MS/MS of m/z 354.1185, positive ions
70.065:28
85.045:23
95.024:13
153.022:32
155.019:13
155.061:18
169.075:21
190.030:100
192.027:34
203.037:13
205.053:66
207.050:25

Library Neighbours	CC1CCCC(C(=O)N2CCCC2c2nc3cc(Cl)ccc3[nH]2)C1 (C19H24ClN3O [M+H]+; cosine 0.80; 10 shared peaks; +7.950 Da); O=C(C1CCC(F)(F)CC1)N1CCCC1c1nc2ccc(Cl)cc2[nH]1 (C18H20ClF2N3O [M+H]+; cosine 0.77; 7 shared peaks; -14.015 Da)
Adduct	[M+H]+
Candidate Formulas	C18H16FN5S (+0.5 ppm), C9H20Cl2F3N7 (+0.8 ppm), C17H18ClF2N3O (+1.6 ppm), C10H15ClF3N9 (+6.0 ppm); 83 CHNOPSFCl formulas within 10 ppm
Formula	C17H18ClF2N3O
Smiles	O=C(C1CCC(F)(F)C1)N1CCCC1c1nc2cc(Cl)ccc2[nH]1
Instrument	Bruker timsTOF Pro 2
Collision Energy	60 eV
Ccs	185.1
